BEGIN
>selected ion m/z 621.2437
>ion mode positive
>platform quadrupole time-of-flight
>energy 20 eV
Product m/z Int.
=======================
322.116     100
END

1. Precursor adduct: [2M+Na]+
2. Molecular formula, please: C16H17N3O3
3. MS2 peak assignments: 322.116 C16H17N3NaO3+
4. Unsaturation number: 10
